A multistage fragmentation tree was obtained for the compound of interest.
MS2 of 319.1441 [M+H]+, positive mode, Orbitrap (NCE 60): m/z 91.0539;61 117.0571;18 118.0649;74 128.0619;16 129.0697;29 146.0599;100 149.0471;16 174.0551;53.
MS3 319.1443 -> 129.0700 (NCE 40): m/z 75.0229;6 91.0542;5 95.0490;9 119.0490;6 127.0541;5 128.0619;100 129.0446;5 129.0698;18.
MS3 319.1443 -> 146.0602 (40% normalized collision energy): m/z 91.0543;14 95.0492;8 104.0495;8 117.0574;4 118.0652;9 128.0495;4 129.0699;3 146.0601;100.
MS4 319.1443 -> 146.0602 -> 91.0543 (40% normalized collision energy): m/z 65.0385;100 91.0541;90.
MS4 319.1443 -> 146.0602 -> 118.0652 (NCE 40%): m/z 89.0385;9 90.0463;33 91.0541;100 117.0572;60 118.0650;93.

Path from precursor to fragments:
C20H19N2O2+ -(C10H10N2O2)-> C10H9+
C20H19N2O2+ -(C11H11NO)-> C9H8NO+ -(C2HNO)-> C7H7+
C20H19N2O2+ -(C11H11NO)-> C9H8NO+ -(CO)-> C8H8N+
Give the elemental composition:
C20H18N2O2
What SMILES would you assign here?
[nH]1c(C(=O)N2CC=C(c3ccccc3)C2)c(OC)c2ccccc12
